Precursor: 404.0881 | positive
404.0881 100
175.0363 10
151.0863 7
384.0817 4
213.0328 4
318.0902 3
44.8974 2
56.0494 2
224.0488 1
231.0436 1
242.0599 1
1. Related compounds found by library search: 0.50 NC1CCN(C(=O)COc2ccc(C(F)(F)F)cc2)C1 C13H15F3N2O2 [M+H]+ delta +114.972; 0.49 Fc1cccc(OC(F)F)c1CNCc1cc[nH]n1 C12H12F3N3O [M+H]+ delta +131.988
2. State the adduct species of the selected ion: [M+H]+
3. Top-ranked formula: C16H16F3N3O4S
4. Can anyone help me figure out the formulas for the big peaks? 384.0817 C16H16F2N3O4S+, 318.0902 C15H16N3O3S+, 213.0328 C8H9N2O3S+, 175.0363 C8H6F3O+, 151.0863 C8H11N2O+
5. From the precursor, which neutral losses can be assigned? FH (hydrogen fluoride) to 384.0817
6. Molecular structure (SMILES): O=C1NCCCn2cc(S(=O)(=O)NCc3ccc(OC(F)(F)F)cc3)cc21
7. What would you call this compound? 1-OXO-N-{[4-(TRIFLUOROMETHOXY)PHENYL]METHYL}-1H,2H,3H,4H,5H-PYRROLO[1,2-A][1,4]DIAZEPINE-8-SULFONAMIDE
8. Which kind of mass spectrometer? Orbitrap ID-X
9. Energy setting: NCE 20%
